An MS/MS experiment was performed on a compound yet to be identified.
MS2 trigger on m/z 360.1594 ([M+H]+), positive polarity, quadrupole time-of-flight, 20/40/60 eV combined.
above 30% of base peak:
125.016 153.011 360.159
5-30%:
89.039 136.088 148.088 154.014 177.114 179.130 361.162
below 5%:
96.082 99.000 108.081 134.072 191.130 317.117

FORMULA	C18H22ClN5O
SMILES	Cc1nnc(C2CN(C)CC23CN(C(=O)c2ccc(Cl)cc2C)C3)[nH]1
